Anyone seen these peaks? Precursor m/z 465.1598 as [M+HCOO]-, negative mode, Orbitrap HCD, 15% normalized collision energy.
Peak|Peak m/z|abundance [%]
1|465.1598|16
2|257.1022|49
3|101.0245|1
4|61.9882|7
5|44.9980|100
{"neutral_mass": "420.1632", "formula": "C18H28O11", "fragments": "257.1022 C12H17O6-, 44.9980 CHO2-", "class": "Carbohydrates and carbohydrate conjugates", "smiles": "COC(=O)C1=COC(OC2OC(CO)C(O)C(O)C2O)C2C(C)OC(OC)CC12", "reported_from": "Cornus officinalis, Sarracenia purpurea and 1 more"}
